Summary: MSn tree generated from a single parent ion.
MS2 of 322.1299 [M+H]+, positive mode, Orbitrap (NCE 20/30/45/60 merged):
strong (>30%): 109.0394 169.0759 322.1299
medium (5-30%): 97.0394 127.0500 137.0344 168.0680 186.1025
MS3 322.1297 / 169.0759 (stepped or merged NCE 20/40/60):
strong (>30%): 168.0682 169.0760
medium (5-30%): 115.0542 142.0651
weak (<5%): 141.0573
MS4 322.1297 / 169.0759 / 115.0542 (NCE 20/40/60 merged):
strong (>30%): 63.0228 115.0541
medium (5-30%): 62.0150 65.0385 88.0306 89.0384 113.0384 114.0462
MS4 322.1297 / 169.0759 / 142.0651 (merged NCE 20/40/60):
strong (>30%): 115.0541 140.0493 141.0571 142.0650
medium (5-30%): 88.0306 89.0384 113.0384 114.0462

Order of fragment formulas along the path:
C17H16N5O2+, minus C6H7N3O2 gives C11H9N2+, minus C2H2N2 gives C9H7+
C17H16N5O2+, minus C6H7N3O2 gives C11H9N2+, minus CHN gives C10H8N+
1. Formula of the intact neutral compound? C17H15N5O2
2. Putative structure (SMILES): c1(-c2ncccc2CNC(=O)Cn2ncccc2=O)cccnc1
